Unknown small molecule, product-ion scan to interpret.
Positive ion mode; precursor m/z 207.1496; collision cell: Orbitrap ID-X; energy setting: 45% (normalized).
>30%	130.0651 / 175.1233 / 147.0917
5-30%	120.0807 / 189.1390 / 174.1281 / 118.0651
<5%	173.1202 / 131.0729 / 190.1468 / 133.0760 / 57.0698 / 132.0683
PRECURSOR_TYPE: [M+H]+
Monoisotopic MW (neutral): 206.1419
Formula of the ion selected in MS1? C12H19N2O+
Assign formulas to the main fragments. 189.1390 C12H17N2+, 175.1233 C11H15N2+, 147.0917 C9H11N2+, 130.0651 C9H8N+, 120.0807 C8H10N+
Peak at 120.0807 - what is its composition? C8H10N+
Identify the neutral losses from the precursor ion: H2O (water) to 189.1390
What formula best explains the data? C12H18N2O
double_bond_equivalents: 5
Superclass/class: Benzenoids > Benzene and substituted derivatives > Toluenes
functional_groups: benzene ring
Candidate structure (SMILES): CCCCc1ccc(N=CNO)c(C)c1
